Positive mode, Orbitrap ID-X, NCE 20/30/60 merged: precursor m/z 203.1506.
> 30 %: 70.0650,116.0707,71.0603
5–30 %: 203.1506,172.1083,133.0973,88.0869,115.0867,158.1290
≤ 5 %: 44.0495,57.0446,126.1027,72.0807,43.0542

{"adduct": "[M+H]+", "formula": "C8H18N4O2", "name": "Symmetric dimethylarginine", "smiles": "CN=C(NC)NCCCC(N)C(=O)O"}
